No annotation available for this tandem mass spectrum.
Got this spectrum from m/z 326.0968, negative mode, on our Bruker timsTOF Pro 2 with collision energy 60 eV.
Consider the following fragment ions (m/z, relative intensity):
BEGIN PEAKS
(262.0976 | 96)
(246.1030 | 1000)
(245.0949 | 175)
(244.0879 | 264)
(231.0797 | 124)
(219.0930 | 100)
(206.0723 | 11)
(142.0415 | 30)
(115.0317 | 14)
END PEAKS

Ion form [M-H]-; neutral M computed as 326.0968 + 1.0073 = 327.1041.
Accurate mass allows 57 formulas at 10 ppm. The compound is C17H17N3O2S (-0.2 ppm, 11 rings plus double bonds).
What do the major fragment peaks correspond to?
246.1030 C16H12N3-, loss of CH4O2S
219.0930 C15H11N2-, loss of C2H5NO2S
142.0415 C8H4N3-, loss of C9H12O2S
Structural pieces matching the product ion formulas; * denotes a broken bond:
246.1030 *c1ccc2ncnc(Nc3cc(C)cc(C)c3)c2c1
142.0415 *Nc1ncnc2ccc(*)cc12
Matched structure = N-(3,5-dimethylphenyl)-6-methanesulfonylquinazolin-4-amine, C17H17N3O2S, CS(=O)(=O)c1ccc2ncnc(Nc3cc(C)cc(C)c3)c2c1
